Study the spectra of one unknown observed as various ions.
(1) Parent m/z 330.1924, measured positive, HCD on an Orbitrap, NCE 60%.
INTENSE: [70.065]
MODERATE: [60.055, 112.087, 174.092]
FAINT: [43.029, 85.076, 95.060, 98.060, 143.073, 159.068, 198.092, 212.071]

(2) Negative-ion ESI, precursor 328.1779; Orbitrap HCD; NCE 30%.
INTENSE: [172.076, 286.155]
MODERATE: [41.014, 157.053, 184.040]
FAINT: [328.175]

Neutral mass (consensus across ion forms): 329.1851 from 330.1924 as [M+H]+; 329.1852 from 328.1779 as [M-H]-
Q: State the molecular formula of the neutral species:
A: C17H23N5O2
Q: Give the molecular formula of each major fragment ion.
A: from the [M+H]+ precursor, 174.092 C11H12NO+; 112.087 C5H10N3+; 70.065 C4H8N+; 60.055 CH6N3+
Q: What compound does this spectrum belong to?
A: H-Arg-4MbetaNA
Q: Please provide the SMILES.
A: c12ccccc1c(OC)cc(NC(=O)C(N)CCCN=C(N)N)c2
